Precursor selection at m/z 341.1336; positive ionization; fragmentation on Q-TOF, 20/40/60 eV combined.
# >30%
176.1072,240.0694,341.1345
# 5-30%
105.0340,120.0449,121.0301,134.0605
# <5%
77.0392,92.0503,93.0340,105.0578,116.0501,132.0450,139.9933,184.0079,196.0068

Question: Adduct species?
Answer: [M+H]+
Question: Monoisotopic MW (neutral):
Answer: 340.1257
Question: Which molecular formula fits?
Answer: C16H21FN2O3S
Question: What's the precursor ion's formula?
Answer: C16H22FN2O3S+
Question: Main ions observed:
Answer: 240.0694 C11H14NO3S+, 134.0605 C8H8NO+, 132.0450 C8H6NO+, 120.0449 C7H6NO+, 116.0501 C5H7FNO+, 105.0578 C7H7N+, 105.0340 C7H5O+
Question: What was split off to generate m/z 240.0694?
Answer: C5H8FN
Question: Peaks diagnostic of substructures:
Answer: 105.0340 = benzoyl
Question: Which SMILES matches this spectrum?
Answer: CC(C)CNS(=O)(=O)c1ccc(C(=O)N2CCC=C(F)C2)cc1
